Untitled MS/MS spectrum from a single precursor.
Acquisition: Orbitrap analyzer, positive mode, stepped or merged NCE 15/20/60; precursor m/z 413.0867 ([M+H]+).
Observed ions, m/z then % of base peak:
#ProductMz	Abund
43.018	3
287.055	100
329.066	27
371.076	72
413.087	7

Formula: C21H16O9
Groups: ester, phenol, benzene ring
Smiles: CC(=O)Oc1cc(O)c2c(=O)c(OC(C)=O)c(-c3ccc(OC(C)=O)cc3)oc2c1
Name: 3,7,4'-Tri-O-Acetyl Kaempferol
Reported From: Tetrapanax papyrifer
